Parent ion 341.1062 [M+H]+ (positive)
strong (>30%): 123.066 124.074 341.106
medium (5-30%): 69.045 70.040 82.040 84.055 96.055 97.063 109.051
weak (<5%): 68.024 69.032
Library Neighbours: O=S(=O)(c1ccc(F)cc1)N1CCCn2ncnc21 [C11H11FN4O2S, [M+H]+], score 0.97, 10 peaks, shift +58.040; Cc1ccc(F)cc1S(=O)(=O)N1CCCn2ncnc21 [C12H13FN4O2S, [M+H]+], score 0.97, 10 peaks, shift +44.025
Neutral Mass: 340.0994
Candidate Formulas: C17H16N4O2S (-1.4 ppm), C11H15F3N4O5 (-1.6 ppm), C13H22Cl2F4O (+1.6 ppm), C12H19F3N4S2 (-4.1 ppm), C14H17FN4O3S (-4.8 ppm); 43 CHNOPSFCl formulas within 5 ppm
Formula: C17H16N4O2S
Groups: sulfonamide; benzene ring
Smiles: O=S(=O)(c1cccc(-c2ccccc2)c1)N1CCCn2ncnc21
Name: 4-{[1,1'-biphenyl]-3-sulfonyl}-4H,5H,6H,7H-[1,2,4]triazolo[1,5-a]pyrimidine
Instrument: Orbitrap ID-X, MSn scans merged into one pseudo-MS2
Collision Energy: stepped or merged NCE 20/40/45/60
